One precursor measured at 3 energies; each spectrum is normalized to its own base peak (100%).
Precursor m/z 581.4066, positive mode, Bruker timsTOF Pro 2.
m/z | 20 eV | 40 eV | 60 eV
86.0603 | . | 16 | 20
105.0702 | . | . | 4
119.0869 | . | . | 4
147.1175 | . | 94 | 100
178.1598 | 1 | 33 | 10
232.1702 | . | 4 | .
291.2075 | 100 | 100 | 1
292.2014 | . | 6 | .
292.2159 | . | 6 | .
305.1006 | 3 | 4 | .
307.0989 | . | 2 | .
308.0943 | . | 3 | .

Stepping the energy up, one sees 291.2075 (C17H27N2O2+) lose its lead to 147.1175 (C11H15+).
Adduct: [2M+H]+
Fragments: 291.2075 C17H27N2O2+, 178.1598 C12H20N+, 147.1175 C11H15+, 86.0603 C4H8NO+
Formula: C17H26N2O2
Smiles: CN(Cc1ccc(C(C)(C)C)cc1)C(=O)C1COCCN1
Name: N-[(4-tert-butylphenyl)methyl]-N-methylmorpholine-3-carboxamide
